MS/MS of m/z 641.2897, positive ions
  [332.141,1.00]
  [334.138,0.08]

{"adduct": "[2M+Na]+", "formula": "C15H23N3O2S", "instrument": "Bruker timsTOF Pro 2", "collision_energy": "40 eV", "ccs": "250.3"}
